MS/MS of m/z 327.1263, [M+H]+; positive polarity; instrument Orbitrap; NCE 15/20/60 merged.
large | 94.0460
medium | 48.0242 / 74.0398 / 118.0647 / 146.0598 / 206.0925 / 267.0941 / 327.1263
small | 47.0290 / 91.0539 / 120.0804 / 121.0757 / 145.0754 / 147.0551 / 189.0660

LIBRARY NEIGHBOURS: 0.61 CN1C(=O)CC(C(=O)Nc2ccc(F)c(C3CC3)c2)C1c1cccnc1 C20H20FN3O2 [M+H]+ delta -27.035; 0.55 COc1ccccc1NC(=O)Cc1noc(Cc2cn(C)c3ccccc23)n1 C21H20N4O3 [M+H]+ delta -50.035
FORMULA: C14H16F2N4O3
SMILES: NC(CC(F)F)C(=O)Nc1ccc(C2CC(=O)NC(=O)N2)cc1
